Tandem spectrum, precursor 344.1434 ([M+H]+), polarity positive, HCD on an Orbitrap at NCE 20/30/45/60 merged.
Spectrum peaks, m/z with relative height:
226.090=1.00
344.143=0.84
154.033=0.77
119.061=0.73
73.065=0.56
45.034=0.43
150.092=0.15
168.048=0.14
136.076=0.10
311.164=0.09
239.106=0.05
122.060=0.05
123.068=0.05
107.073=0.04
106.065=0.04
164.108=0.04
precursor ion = C18H22N3O2S+
formula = C18H21N3O2S
rdbe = 10
class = Organoheterocyclic compounds / Benzimidazoles
smiles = Cc1c(OCCCOC)ccnc1CSc1nc2ccccc2[nH]1
